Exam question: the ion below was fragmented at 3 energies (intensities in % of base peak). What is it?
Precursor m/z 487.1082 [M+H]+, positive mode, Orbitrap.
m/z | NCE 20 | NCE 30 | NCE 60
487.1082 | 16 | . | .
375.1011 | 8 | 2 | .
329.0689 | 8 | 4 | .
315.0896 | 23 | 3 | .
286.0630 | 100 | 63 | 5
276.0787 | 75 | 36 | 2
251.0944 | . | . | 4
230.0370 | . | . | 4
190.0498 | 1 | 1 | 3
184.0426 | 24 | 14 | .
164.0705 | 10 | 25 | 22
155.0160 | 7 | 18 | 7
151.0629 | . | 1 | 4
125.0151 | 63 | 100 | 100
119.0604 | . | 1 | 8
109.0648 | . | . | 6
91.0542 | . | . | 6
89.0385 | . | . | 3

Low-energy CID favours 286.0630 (C16H13ClNO2+), whereas high-energy CID favours 125.0151 (C7H6Cl+).
- Formula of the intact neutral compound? C24H23ClN2O5S
- What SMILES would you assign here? Cc1ccc(S(=O)(=O)N(CC(=O)Nc2ccc3c(c2)OCCO3)Cc2ccc(Cl)cc2)cc1
